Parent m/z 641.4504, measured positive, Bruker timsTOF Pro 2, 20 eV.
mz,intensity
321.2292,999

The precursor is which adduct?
[2M+H]+
Monoisotopic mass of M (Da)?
320.2212
Formula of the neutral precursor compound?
C17H28N4O2
Assign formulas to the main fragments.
321.2292 C17H29N4O2+
